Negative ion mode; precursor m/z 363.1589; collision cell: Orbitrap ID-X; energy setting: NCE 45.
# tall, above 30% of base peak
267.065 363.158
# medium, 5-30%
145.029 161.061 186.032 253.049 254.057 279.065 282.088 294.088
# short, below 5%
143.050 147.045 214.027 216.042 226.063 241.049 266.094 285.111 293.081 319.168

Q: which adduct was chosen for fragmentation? [M-H]-. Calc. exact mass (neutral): 364.1675. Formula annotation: C23H24O4. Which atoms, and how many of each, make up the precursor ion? C23H23O4-. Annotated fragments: 294.088 C18H14O4-, 282.088 C17H14O4-, 279.065 C17H11O4-. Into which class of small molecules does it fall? Benzene and substituted derivatives / Benzophenones. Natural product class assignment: Polyketides; Phloroglucinols. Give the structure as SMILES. CC12CCC3C(C1)c1c(cc(O)c(C(=O)c4ccccc4)c1OC3(C)C)O2. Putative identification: Clusiacitran A.
